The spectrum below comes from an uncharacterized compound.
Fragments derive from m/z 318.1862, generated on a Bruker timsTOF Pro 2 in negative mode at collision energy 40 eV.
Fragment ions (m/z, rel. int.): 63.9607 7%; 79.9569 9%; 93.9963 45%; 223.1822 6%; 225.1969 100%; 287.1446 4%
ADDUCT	[M-H]-
FORMULA	C14H29N3O3S
SMILES	CCC(C)(C)C1CCC(NC(=O)CNS(=O)(=O)NC)CC1
